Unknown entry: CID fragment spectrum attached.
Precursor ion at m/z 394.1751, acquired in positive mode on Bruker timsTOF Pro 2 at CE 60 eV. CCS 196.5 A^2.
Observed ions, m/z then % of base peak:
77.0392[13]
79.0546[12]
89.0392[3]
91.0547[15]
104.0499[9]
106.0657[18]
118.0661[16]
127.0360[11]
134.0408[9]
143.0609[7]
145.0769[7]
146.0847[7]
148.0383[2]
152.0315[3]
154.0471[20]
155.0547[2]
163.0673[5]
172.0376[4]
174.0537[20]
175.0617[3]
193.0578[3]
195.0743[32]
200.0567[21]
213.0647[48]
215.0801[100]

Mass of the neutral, [M+H]+ basis: 394.1751 - 1.0073 = 393.1678 Da
100 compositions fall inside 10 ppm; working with C20H22F3N3O2 (+3.6 ppm; RDBE 10).
The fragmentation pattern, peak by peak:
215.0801 C10H10F3N2+, loss of C10H13NO2
200.0567 C9H7F3N2+, loss of C11H16NO2
174.0537 C8H7F3N+, loss of C12H16N2O2
91.0547 C7H7+, loss of C13H16F3N3O2; benzyl/tropylium
79.0546 C6H7+, loss of C14H16F3N3O2
Bond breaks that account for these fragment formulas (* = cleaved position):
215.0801 *C1CCc2nc(C)nc(C(F)(F)F)c2C1
200.0567 *c1nc2c(c(C(F)(F)F)n1)CC(*)CC2
91.0547 *Cc1cccc(*)c1
79.0546 *c1cccc(*)c1
Verdict: N-[3-(ethoxymethyl)phenyl]-2-methyl-4-(trifluoromethyl)-5,6,7,8-tetrahydroquinazoline-6-carboxamide, formula C20H22F3N3O2, SMILES FC(F)(F)c1nc(C)nc2c1CC(C(=O)Nc1cccc(COCC)c1)CC2.
